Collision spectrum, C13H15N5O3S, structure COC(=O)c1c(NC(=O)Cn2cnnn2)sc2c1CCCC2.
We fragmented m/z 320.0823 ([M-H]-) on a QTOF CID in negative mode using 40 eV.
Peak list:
mz = np.array([144.0454, 150.0021, 150.0383, 151.0221, 162.0383, 178.0333, 183.0480, 204.0238, 232.0186, 232.0560, 260.0501])
i = np.array([4, 47, 4, 4, 3, 100, 2, 4, 5, 32, 7])
